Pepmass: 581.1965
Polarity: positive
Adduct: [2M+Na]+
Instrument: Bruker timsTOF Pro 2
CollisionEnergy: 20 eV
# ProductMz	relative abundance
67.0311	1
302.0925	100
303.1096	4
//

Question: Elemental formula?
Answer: C13H17N3O2S
Question: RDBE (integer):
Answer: 7
Question: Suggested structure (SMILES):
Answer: CCc1cc(C(=O)NCCc2nc(C)no2)sc1C
Question: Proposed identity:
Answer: 4-ethyl-5-methyl-N-[2-(3-methyl-1,2,4-oxadiazol-5-yl)ethyl]thiophene-2-carboxamide
